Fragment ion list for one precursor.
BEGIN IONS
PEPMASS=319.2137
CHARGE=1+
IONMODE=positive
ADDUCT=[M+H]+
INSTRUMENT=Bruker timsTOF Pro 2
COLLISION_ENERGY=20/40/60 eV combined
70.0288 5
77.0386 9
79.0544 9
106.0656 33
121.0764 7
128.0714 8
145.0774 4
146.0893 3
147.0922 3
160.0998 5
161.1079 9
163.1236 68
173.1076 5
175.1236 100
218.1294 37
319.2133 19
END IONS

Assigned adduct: [M+H]+. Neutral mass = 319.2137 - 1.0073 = 318.2064 Da.
Considering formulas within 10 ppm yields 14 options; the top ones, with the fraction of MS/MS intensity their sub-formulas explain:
C17H26N4O2 +2.7 ppm, 98%
C10H23FN10O +7.5 ppm, 92%
C12H24F2N8 -8.7 ppm, 44%
C22H26N2 -10.0 ppm, 81%
m/z 128.0714 fits C6H10NO2+ from C17H26N4O2 but has no sub-formula in C10H23FN10O.
Fragment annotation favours C17H26N4O2, with a +2.7 ppm error and RDBE of 7.
Here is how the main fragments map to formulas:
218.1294 C12H16N3O+, loss of C5H11NO
175.1236 C11H15N2+, loss of C6H12N2O2
163.1236 C10H15N2+, loss of C7H12N2O2
161.1079 C10H13N2+, loss of C7H14N2O2
160.0998 C10H12N2+, loss of C7H15N2O2
128.0714 C6H10NO2+, loss of C11H17N3
121.0764 C7H9N2+, loss of C10H18N2O2
106.0656 C7H8N+, loss of C10H19N3O2
77.0386 C6H5+, loss of C11H22N4O2
Rough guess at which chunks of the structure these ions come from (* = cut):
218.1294 *C(=O)NCc1ccc(C)nc1N1CCCC1
175.1236 *Cc1ccc(C)nc1N1CCCC1
163.1236 *c1ccc(C)nc1N1CCCC1
161.1079 *c1ccc(C)nc1N1CCCC1
Output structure Cc1ccc(CNC(=O)N2CCOCC2C)c(N2CCCC2)n1, formula C17H26N4O2.
